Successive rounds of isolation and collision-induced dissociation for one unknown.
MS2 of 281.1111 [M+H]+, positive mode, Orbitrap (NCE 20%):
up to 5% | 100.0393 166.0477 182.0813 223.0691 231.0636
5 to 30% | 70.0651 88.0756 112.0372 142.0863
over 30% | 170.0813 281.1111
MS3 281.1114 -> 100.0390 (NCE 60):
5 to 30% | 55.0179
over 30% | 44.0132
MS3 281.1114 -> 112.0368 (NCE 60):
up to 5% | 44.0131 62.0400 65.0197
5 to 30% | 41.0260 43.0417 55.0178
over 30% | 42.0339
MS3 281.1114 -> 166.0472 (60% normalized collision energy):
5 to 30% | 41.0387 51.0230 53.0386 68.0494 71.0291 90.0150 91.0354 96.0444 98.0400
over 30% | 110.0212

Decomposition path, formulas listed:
C11H16F3N2O3+ -(C7H10F3NO)-> C4H6NO2+
C11H16F3N2O3+ -(C8H11NO3)-> C3H5F3N+
C11H16F3N2O3+ -(C5H9NO2)-> C6H7F3NO+
- Which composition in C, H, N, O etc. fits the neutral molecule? C11H15F3N2O3
- Proposed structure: C1(=O)CC(C(=O)N2CC(CO)C2)CN1CC(F)(F)F
